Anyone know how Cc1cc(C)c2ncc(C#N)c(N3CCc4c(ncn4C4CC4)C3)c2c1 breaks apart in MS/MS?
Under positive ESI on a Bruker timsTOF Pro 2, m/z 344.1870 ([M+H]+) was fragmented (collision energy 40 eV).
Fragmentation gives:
344.1869/23; 327.1605/9; 210.1031/31; 185.1081/28; 135.0924/100; 108.0812/10; 94.0527/8; 81.0448/17
